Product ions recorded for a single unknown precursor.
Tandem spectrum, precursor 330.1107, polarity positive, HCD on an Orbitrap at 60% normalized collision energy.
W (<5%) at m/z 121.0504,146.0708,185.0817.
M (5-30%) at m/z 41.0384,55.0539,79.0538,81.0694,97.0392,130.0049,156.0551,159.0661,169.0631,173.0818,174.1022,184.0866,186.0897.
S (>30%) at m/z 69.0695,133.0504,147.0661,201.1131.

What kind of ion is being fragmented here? [M+H]+
Deduce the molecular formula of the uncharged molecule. C16H16ClN5O
Compound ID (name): 3-(4-{[(3-chloropyridin-4-yl)oxy]methyl}piperidin-1-yl)pyrazine-2-carbonitrile
Translate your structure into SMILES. N#Cc1nccnc1N1CCC(COc2ccncc2Cl)CC1
